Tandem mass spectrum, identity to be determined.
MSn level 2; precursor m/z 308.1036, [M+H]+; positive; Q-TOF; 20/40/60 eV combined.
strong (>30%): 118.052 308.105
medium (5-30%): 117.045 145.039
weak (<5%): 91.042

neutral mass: 307.0957
precursor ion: C17H14N3O3+
fragments: 145.039 C8H5N2O+; 118.052 C7H6N2+; 117.045 C7H5N2+
formula: C17H13N3O3
smiles: c1cc(OC(=O)c2ccn3ccnc3c2)cc2c1CCC(=O)N2
name: 2-oxo-1,2,3,4-tetrahydroquinolin-7-yl imidazo[1,2-a]pyridine-7-carboxylate
